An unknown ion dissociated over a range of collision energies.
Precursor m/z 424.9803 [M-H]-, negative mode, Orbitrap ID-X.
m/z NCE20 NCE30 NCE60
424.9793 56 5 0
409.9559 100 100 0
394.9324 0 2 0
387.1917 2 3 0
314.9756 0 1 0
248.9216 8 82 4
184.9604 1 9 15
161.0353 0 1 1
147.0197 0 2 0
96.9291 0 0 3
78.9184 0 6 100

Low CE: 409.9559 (C15H11BrN2O5S-) most intense. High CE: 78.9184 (Br-) most intense.
fragments	409.9559 C15H11BrN2O5S-, 248.9216 C7H6BrO3S-, 184.9604 C7H6BrO-, 78.9184 Br-
formula	C16H15BrN2O5S
class	Sulfanilides
smiles	COc1cc2onc(C)c2cc1NS(=O)(=O)c1cc(Br)ccc1OC
